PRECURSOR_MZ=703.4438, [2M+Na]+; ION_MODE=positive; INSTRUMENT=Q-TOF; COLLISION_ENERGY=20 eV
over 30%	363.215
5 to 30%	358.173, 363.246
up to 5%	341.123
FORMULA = C20H28N4O
